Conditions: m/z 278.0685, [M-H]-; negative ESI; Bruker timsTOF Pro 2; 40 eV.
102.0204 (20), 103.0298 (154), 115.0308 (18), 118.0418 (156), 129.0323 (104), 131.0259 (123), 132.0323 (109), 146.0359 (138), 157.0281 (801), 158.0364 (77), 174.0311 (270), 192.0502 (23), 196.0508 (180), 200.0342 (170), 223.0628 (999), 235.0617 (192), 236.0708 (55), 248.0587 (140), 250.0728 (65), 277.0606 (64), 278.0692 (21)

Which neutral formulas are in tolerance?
C14H9N5O2 (+0.5 ppm), C8H16F3NO4S (+2.0 ppm), C8H15Cl2N7 (-2.9 ppm), C9H10ClN9 (+3.6 ppm); 30 CHNOPSFCl formulas within 10 ppm
Chemical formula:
C14H9N5O2
SMILES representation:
O=c1[nH]c2cccc(-c3nc(-c4ccncc4)no3)c2[nH]1
